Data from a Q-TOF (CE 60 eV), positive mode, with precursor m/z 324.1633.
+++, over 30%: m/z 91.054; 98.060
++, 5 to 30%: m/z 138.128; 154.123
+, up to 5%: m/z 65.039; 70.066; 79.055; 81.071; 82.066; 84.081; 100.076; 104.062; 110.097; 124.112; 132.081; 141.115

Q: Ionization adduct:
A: [M+H]+
Q: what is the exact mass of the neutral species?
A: 323.1555
Q: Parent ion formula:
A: C17H26NO3S+
Q: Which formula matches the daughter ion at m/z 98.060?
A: C5H8NO+
Q: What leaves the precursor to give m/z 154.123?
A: C8H10O2S
Q: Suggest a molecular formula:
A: C17H25NO3S
Q: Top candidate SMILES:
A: O=S(=O)(CCN1CCOC2CCCCC21)Cc1ccccc1
